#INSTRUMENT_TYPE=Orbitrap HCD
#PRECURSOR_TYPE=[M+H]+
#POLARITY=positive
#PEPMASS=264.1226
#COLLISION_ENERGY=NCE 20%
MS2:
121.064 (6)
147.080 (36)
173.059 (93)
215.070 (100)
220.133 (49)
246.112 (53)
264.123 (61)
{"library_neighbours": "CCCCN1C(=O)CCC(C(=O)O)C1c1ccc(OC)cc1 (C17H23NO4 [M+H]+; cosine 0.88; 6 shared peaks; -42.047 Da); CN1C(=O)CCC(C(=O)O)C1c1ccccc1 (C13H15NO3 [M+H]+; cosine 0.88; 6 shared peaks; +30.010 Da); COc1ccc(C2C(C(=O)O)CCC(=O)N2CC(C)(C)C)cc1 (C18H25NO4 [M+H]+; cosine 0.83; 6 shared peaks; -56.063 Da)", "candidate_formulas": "C14H17NO4 (-1.7 ppm), C8H18N5O3P (+2.3 ppm), C9H17F4NO3 (+3.3 ppm), C7H14FN7O3 (+4.2 ppm), C7H17N7O2S (-4.3 ppm); 8 CHNOPSFCl formulas within 5 ppm", "formula": "C14H17NO4", "neutral_losses": "H2O (water) to 246.112", "smiles": "COc1ccc(C2C(C(=O)O)CCC(=O)N2C)cc1"}
